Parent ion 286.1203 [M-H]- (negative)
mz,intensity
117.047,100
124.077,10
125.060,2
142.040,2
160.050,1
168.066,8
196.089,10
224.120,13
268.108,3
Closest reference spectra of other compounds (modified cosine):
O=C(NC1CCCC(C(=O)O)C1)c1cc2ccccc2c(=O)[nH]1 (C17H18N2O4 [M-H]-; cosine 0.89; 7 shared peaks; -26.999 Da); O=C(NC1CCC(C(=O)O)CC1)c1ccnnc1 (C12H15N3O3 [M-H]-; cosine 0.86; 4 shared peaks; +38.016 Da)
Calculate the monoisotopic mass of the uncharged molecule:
287.1270
Which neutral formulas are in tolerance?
C9H23Cl2N5O (-1.4 ppm), C15H17N3O3 (+2.0 ppm), C12H24ClF2NS (-3.6 ppm), C7H22ClN7OS (-6.7 ppm), C9H22ClN3O5 (+9.7 ppm); 28 CHNOPSFCl formulas within 10 ppm
So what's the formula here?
C15H17N3O3
Major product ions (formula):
224.120 C14H14N3-; 196.089 C12H10N3-; 117.047 C7H5N2-
Lost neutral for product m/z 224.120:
CH2O3
Functional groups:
carboxylic acid, amide, pyridine
Structure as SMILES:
O=C(NC1CCC(C(=O)O)CC1)c1cc2cccnc2[nH]1
Instrument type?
Bruker timsTOF Pro 2
Collision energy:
40 eV
CCS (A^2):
169.8
